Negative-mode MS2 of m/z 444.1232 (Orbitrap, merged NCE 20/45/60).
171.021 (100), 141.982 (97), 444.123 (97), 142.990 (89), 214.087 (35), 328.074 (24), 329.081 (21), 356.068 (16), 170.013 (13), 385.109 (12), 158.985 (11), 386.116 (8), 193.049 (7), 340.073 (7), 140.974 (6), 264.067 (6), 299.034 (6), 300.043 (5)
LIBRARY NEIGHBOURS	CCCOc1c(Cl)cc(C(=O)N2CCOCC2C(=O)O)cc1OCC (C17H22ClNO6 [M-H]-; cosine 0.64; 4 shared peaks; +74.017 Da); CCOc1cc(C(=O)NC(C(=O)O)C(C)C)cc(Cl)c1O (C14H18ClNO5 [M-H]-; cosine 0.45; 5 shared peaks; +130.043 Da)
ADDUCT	[M-H]-
FORMULA	C23H24ClNO6
FRAGMENTS	386.116 C21H21ClNO4-; 385.109 C21H20ClNO4-; 356.068 C19H15ClNO4-; 328.074 C18H15ClNO3-; 214.087 C13H12NO2-; 193.049 C10H9O4-; 171.021 C8H8ClO2-; 170.013 C8H7ClO2-
GROUPS	carboxylic acid; ketone; benzene ring; aryl chloride
SMILES	c1(C2C3=C(CCCC3=O)NC3=C2C(=O)CCC3)cc(Cl)c(OCC(=O)O)c(OCC)c1
